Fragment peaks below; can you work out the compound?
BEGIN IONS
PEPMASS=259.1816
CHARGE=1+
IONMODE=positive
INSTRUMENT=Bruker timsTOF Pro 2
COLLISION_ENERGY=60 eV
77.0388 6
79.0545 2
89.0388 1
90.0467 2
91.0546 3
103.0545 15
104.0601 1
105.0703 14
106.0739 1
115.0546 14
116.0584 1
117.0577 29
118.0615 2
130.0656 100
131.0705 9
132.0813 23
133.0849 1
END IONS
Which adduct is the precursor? [M+H]+. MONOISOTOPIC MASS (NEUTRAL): 258.1732. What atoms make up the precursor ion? C16H23N2O+. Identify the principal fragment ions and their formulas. 132.0813 C9H10N+, 130.0656 C9H8N+, 117.0577 C8H7N+, 115.0546 C9H7+, 103.0545 C8H7+. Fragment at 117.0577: C8H7N+. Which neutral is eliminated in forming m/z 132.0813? C7H13NO. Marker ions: 91.0546 = benzyl/tropylium, 77.0388 = phenyl. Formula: C16H22N2O. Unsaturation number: 7. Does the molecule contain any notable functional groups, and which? amide; secondary amine; benzene ring. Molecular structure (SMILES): CC(CC1CC1)NC(=O)C1Cc2ccccc2CN1.
